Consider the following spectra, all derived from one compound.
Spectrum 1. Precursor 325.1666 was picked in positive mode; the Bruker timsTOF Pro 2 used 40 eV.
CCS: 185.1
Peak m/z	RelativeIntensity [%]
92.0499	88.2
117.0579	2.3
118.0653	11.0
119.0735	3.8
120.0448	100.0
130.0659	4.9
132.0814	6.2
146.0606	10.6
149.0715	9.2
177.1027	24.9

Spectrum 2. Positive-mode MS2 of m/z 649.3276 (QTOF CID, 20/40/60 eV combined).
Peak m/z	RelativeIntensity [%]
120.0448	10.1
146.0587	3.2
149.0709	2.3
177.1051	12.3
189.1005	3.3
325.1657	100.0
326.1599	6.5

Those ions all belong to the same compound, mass 324.1593 from 325.1666 as [M+H]+, 324.1602 from 649.3276 as [2M+H]+.
Q: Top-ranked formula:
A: C18H20N4O2
Q: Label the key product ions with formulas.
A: from the [M+H]+ precursor, 177.1027 C10H13N2O+, 146.0606 C9H8NO+, 120.0448 C7H6NO+, 118.0653 C8H8N+, 92.0499 C6H6N+
Q: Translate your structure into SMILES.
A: Cc1cncc(C(=O)NCC2CC(=O)N(C)C2c2cccnc2)c1
